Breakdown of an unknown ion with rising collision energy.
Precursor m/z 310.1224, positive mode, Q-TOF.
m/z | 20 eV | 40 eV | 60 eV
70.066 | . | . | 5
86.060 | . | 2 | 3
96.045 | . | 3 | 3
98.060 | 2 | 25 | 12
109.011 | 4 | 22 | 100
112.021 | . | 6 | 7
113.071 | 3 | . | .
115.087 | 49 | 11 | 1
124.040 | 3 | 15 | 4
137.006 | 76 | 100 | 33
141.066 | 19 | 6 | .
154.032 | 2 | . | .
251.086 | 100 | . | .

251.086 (C12H15N2O2S+) is most intense at low collision energy but is overtaken by 109.011 (C6H5S+) at high collision energy.
Adduct: [M+H]+
Fragments: 251.086 C12H15N2O2S+; 141.066 C6H9N2O2+; 137.006 C7H5OS+; 124.040 C6H6NO2+; 115.087 C5H11N2O+; 109.011 C6H5S+; 98.060 C5H8NO+
Formula: C14H19N3O3S
Smiles: C(=O)(CC(NC(C)=O)c1cccs1)N1CCC(C(N)=O)C1
